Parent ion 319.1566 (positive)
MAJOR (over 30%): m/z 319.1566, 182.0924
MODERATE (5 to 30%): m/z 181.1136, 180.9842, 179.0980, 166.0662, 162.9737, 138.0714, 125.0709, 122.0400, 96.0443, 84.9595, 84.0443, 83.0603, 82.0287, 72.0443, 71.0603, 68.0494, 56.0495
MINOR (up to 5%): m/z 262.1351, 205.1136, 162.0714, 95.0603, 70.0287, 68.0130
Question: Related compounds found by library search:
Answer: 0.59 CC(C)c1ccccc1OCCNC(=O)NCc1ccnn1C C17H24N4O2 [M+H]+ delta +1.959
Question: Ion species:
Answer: [M+H]+
Question: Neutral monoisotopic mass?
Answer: 318.1492
Question: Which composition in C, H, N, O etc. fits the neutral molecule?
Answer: C16H19FN4O2
Question: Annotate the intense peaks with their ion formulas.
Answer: 182.0924 C8H12N3O2+; 138.0714 C8H9FN+; 83.0603 C4H7N2+
Question: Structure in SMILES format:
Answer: Cn1c(N2CCN(c3ccccc3F)CC2)cc(=O)n(C)c1=O
Question: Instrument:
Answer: Orbitrap ID-X
Question: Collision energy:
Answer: NCE 20/45/60 merged
